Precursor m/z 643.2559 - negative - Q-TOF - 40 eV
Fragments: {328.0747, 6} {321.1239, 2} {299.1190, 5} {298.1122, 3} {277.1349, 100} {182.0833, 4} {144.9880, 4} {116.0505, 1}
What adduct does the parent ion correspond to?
[2M-H]-
Composition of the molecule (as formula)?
C19H18N2O3
Can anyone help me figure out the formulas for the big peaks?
277.1349 C18H17N2O-
What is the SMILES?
CC(C)(C(=O)O)c1ccc(NC(=O)c2ccc3[nH]ccc3c2)cc1
